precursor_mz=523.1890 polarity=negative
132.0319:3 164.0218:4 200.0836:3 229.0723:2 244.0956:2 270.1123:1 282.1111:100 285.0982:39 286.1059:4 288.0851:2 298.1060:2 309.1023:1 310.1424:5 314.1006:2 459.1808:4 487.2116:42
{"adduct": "[M+Cl]-", "candidate_formulas": "C12H32ClF3N10O5 (-0.4 ppm), C23H32N6O4S (-2.0 ppm), C19H34F6O7 (-2.6 ppm), C16H38ClN8O3PS (-3.6 ppm), C18H27F3N10O3 (-4.9 ppm); 125 CHNOPSFCl formulas within 5 ppm", "formula": "C23H32N6O4S", "precursor_ion": "C23H32ClN6O4S-", "fragments": "487.2116 C23H31N6O4S-", "neutral_losses": "ClH (hydrogen chloride) to 487.2116", "groups": "tertiary amine; sulfonamide; benzene ring; piperazine; imidazole", "name": "2-[2-ethoxy-5-(4-ethylpiperazin-1-yl)sulfonylphenyl]-5-methyl-7-propyl-1H-imidazo[5,1-f][1,2,4]triazin-4-one", "smiles": "CCN1CCN(S(=O)(=O)c2ccc(OCC)c(-c3nc(=O)c4c(C)nc(CCC)n4[nH]3)c2)CC1", "instrument": "Orbitrap ID-X, MSn scans merged into one pseudo-MS2", "collision_energy": "NCE 15/20/40/60 merged"}
